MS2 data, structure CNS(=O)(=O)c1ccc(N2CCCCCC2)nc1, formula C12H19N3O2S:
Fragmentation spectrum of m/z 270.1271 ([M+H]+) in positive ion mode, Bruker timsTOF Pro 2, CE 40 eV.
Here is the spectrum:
| m/z | rel. int. | ion |
|---|---|---|
| 200.0494 | 100 | C7H10N3O2S+ |
| 270.1275 | 33 | C12H20N3O2S+ |
| 176.1314 | 24 | C11H16N2+ |
| 157.0069 | 20 | C5H5N2O2S+ |
| 106.0525 | 16 | C6H6N2+ |
| 188.0496 | 16 | C6H10N3O2S+ |
| 171.0230 | 15 | C6H7N2O2S+ |
| 107.0603 | 15 | C6H7N2+ |
| 93.0449 | 12 | C5H5N2+ |
| 123.0558 | 12 |  |
| 268.1117 | 10 |  |
| 94.0531 | 7 | C5H6N2+ |
| 193.1332 | 6 |  |
| 95.0604 | 5 |  |
| 175.1222 | 5 | C11H15N2+ |
| 78.0338 | 5 | C5H4N+ |
CCS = 162.5
